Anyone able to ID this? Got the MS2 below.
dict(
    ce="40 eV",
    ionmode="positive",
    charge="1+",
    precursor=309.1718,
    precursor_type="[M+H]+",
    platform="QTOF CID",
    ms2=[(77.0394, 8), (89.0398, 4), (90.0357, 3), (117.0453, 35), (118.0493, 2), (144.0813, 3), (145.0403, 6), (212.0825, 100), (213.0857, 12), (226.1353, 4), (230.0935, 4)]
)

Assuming [M+H]+, subtracting the adduct gives 309.1718 - 1.0073 = 308.1645 Da for the neutral.
For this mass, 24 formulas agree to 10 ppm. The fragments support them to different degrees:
C10H22ClFN8 +1.7 ppm, 58%
C18H20N4O +2.6 ppm, 86%
C8H18F2N10O +3.9 ppm, 67%
C10H24N6O3S +4.8 ppm, 59%
Since C18H20N4O explains more fragment intensity than any rival, it was chosen (+2.6 ppm, RDBE 11).
Annotated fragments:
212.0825 C12H10N3O+, loss of C6H11N
77.0394 C6H5+, loss of C12H16N4O; phenyl
Fragmentation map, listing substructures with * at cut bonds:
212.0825 *C(=O)c1nc(C2CC2)n(-c2ccccc2)n1
77.0394 *c1ccccc1
Annotated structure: 5-cyclopropyl-1-phenyl-N,N-bis(prop-2-en-1-yl)-1H-1,2,4-triazole-3-carboxamide (C18H20N4O), C=CCN(CC=C)C(=O)c1nc(C2CC2)n(-c2ccccc2)n1
